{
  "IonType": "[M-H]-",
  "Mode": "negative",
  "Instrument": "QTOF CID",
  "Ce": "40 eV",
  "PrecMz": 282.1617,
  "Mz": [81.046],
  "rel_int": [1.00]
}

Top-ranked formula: C17H21N3O
Functional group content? amide; benzene ring; pyrazole
Give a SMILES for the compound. O=C(Cc1ccn[nH]1)NCC1(Cc2ccccc2)CCC1
